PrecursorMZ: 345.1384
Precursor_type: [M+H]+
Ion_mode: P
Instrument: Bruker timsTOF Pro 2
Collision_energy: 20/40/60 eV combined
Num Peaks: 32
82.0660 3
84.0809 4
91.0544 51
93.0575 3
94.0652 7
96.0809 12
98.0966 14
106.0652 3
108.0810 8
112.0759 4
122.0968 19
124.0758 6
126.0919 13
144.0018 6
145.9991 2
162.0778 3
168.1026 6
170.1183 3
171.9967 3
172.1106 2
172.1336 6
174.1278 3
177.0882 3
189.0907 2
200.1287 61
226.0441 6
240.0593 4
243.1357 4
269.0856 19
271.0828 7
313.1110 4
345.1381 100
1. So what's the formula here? C16H22ClFN2O3
2. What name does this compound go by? N-(3-chloro-4-fluorophenyl)-1-(2-hydroxy-3-methoxypropyl)piperidine-4-carboxamide
3. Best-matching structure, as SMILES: COCC(O)CN1CCC(C(=O)Nc2ccc(F)c(Cl)c2)CC1
